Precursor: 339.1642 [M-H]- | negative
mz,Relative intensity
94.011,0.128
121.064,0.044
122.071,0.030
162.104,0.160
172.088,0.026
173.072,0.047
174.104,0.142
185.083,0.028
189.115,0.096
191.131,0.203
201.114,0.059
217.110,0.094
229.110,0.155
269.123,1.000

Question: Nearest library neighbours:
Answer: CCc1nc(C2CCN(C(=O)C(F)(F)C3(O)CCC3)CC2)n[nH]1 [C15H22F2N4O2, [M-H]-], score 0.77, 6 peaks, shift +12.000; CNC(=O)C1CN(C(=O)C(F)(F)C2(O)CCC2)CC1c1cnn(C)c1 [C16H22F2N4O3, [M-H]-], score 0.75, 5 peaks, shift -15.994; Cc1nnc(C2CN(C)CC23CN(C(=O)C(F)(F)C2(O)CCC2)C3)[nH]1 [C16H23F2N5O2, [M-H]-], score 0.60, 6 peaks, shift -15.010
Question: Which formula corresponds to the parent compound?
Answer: C16H22F2N4O2
Question: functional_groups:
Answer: amide, alcohol, piperidine
Question: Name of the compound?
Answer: 1-[3-(5-cyclopropyl-1H-1,2,4-triazol-3-yl)piperidin-1-yl]-2,2-difluoro-2-(1-hydroxycyclobutyl)ethan-1-one
Question: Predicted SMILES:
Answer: C1CCN(C(=O)C(F)(F)C2(O)CCC2)CC1c1n[nH]c(C2CC2)n1
Question: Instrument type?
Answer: Bruker timsTOF Pro 2
Question: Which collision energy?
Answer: 40 eV
Question: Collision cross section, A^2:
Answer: 176.8
